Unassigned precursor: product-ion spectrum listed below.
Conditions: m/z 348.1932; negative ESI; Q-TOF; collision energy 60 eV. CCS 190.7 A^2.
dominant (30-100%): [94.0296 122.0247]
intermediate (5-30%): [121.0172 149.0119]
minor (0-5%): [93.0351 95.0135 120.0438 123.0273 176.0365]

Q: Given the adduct [M-H]-, what is the neutral mass? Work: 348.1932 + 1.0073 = 349.2005 Da.
Formula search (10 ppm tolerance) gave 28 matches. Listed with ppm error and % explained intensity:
C18H27N3O4 +0.9 ppm, 100%
C11H27N9O2S -1.0 ppm, 92%
C12H28N7O3P +3.9 ppm, 97%
C11H24FN9O3 +5.3 ppm, 97%
C14H23N9O2 +8.6 ppm, 97%
Selected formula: C18H27N3O4 (error +0.9 ppm, RDBE 7).
With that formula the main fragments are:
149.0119 C7H3NO3-, loss of C11H23N2O
122.0247 C6H4NO2-, loss of C12H22N2O2
121.0172 C6H3NO2-, loss of C12H23N2O2
94.0296 C5H4NO-, loss of C13H22N2O3
Record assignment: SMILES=CC(C(=O)Nc1ccc2c(c1)OCCO2)N(C)CC(=O)NC(C)(C)C; formula=C18H27N3O4
